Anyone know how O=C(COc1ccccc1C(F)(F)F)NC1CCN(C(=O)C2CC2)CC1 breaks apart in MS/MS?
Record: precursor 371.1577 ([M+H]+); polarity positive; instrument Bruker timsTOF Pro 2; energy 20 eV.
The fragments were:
371.159  100
303.132  65
152.108  62
84.081  10
285.121  3
351.151  3
69.034  3
Collision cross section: 184.5
